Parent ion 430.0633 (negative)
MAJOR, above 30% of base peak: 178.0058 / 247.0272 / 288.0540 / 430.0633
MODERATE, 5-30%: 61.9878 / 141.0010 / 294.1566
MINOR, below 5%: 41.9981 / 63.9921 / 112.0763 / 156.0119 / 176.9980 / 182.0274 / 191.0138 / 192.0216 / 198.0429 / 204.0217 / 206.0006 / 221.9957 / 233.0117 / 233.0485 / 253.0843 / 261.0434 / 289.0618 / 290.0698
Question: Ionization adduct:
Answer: [M-H]-
Question: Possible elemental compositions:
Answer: C20H18ClN3O4S (-0.2 ppm), C20H16Cl2FN5O (-2.4 ppm), C15H18ClF4N3O3S (+2.8 ppm), C14H20Cl2F5NO4 (+3.8 ppm); 146 CHNOPSFCl formulas within 5 ppm
Question: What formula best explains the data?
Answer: C20H18ClN3O4S
Question: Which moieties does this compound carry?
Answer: amide, sulfonamide, benzene ring, pyridine, piperazine, aryl chloride
Question: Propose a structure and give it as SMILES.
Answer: O=C(c1cc(=O)[nH]c2ccc(Cl)cc12)N1CCN(S(=O)(=O)c2ccccc2)CC1
Question: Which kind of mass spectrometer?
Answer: Orbitrap ID-X
Question: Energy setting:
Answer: NCE 45%
